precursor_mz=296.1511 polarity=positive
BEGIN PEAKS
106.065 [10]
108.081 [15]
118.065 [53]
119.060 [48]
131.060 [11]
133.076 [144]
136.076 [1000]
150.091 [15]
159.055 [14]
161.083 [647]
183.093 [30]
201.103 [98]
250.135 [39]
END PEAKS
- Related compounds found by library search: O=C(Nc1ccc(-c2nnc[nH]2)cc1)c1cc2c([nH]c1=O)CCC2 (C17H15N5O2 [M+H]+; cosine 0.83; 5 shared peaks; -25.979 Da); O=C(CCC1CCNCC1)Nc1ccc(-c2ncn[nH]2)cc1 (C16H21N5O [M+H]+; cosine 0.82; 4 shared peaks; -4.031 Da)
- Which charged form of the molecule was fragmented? [M+H]+
- Predicted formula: C16H17N5O
- Inferred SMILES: O=C(CCCn1cccc1)Nc1ccccc1-n1ccnn1
- Instrument: Bruker timsTOF Pro 2
- CE: 20 eV
- Collision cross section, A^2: 160.6
